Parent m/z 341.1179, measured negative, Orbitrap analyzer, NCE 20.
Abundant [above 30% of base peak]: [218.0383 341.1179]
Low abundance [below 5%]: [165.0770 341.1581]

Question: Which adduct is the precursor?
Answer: [M-H]-
Question: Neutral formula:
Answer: C16H18N6OS
Question: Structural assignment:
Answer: CC(C)c1nnc2n1CCN(C(=O)c1cc(-c3cccs3)[nH]n1)C2
Question: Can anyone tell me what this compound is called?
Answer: 5-[3-(PROPAN-2-YL)-5H,6H,7H,8H-[1,2,4]TRIAZOLO[4,3-A]PYRAZINE-7-CARBONYL]-3-(THIOPHEN-2-YL)-1H-PYRAZOLE
